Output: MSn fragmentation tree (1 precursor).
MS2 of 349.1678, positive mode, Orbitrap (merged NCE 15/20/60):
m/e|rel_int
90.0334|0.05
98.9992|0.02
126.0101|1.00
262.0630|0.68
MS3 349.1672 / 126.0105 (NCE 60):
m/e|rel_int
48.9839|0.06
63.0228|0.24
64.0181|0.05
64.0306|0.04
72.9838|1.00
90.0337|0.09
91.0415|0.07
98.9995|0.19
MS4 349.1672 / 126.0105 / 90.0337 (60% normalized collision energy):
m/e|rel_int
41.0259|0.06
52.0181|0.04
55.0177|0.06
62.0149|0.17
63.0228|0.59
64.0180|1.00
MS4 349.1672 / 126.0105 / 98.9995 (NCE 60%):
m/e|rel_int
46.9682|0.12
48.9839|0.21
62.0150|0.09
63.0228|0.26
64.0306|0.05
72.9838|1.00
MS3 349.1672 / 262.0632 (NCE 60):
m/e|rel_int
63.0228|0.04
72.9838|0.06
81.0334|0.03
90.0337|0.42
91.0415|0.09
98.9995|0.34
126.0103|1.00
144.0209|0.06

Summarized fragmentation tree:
C19H26ClN2O2+, minus C13H21NO2 gives C6H5ClN+, minus ClH gives C6H4N+
C19H26ClN2O2+, minus C13H21NO2 gives C6H5ClN+, minus CHN gives C5H4Cl+
C19H26ClN2O2+, minus C5H13N gives C14H13ClNO2+
Q: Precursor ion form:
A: [M+H]+
Q: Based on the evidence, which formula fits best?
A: C19H25ClN2O2
Q: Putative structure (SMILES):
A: CCCCCNCc1ccc(OCc2ccc(Cl)nc2)c(OC)c1
